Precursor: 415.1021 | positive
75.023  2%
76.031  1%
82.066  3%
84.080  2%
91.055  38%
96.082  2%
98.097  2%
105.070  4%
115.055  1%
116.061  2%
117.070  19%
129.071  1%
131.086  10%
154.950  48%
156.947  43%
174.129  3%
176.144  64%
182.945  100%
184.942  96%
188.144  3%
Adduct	[M+H]+
Neutral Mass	414.0943
Formula	C21H23BrN2O2
Smiles	O=C(NCC(=O)N1CCC(Cc2ccccc2)CC1)c1ccc(Br)cc1
Instrument	Bruker timsTOF Pro 2
Collision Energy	60 eV
Ccs	201.8
